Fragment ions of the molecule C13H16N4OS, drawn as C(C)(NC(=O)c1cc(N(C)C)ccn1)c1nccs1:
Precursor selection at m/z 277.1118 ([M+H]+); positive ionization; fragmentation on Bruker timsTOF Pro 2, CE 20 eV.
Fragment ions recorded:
112.0219|44 [C5H6NS+];121.0765|18 [C7H9N2+];148.0873|7 [C8H10N3+];149.0715|13 [C8H9N2O+];166.0981|100 [C8H12N3O+];192.1138|32 [C10H14N3O+];277.1122|97 [C13H17N4OS+].
Ion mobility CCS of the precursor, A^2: 164.0
